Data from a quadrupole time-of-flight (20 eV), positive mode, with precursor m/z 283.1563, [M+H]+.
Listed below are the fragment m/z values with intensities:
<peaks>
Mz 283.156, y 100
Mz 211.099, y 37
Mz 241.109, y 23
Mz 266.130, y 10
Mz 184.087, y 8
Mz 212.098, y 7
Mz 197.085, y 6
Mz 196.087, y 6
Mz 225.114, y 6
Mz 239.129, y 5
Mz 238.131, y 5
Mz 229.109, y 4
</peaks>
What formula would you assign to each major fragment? 266.130 C16H16N3O+; 241.109 C13H13N4O+; 239.129 C14H15N4+; 229.109 C12H13N4O+; 225.114 C13H13N4+; 211.099 C12H11N4+; 196.087 C12H10N3+; 184.087 C11H10N3+
Can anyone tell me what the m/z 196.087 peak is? C12H10N3+
Deduce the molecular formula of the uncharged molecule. C16H18N4O
Groups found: aniline nitrogen; nitrile; benzene ring; pyrazole
Which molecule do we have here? 2-(6-methyl-1,4-oxazepan-4-yl)-6-(1H-pyrazol-1-yl)benzonitrile
Please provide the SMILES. CC1COCCN(c2cccc(-n3cccn3)c2C#N)C1
